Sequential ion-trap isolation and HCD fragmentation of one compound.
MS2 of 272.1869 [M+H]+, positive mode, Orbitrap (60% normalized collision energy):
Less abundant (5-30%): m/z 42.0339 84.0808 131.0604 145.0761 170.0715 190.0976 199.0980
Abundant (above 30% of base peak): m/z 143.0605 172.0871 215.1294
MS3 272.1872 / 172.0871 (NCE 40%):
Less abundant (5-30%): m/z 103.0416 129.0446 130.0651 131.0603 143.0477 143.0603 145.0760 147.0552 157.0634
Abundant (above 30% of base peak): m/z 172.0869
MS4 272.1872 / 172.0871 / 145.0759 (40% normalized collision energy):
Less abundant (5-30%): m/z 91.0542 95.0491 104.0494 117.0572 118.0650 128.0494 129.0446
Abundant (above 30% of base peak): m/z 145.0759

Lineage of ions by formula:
C15H22N5+, minus C5H12N2 gives C10H10N3+, minus CHN gives C9H9N2+
Question: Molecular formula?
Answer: C15H21N5
Question: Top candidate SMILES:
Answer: CN1CCN(c2nc(N(C)C)c3ccccc3n2)CC1
